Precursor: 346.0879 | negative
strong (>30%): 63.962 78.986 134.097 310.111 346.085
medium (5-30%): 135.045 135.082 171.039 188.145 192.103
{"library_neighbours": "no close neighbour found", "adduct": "[M+Cl]-", "candidate_formulas": "C8H16ClF2N9 (-0.1 ppm), C10H19ClF5N3 (-0.9 ppm), C15H21NO4S (-2.0 ppm); 15 CHNOPSFCl formulas within 5 ppm", "formula": "C15H21NO4S", "smiles": "CC(C)c1ccc(OCC(=O)NC2CCS(=O)(=O)C2)cc1", "instrument": "Orbitrap ID-X, MSn scans merged into one pseudo-MS2", "collision_energy": "stepped or merged NCE 15/20/40/60"}
